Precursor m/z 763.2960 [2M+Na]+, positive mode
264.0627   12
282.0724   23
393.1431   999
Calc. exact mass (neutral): 370.1529. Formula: C20H22N2O5. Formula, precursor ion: C40H44N4NaO10+. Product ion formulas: 393.1431 C20H22N2NaO5+. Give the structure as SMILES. O=C(NC(Cc1ccccc1)C(=O)N1CCCC(C(=O)O)C1)c1ccco1. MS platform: Bruker timsTOF Pro 2. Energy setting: 20/40/60 eV combined. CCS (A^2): 266.5.
